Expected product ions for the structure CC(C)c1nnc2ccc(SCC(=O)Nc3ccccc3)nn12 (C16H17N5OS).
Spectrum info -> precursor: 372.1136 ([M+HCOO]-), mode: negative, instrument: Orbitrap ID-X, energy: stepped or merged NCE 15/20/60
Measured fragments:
data <- data.frame(mass_to_charge = c(326.106, 161.082, 207.069, 252.124, 193.054, 121.993, 146.059, 145.051, 91.029, 95.990, 181.063, 180.055, 134.071, 50.003, 138.037, 177.077),
  relInt = c(100, 93, 66, 45, 23, 18, 15, 10, 8, 6, 5, 4, 4, 3, 3, 3),
  ann = c("C16H16N5OS-", "C8H9N4-", NA, NA, "C8H9N4S-", NA, NA, "C7H5N4-", NA, NA, NA, NA, NA, NA, "C7H8NS-", NA))
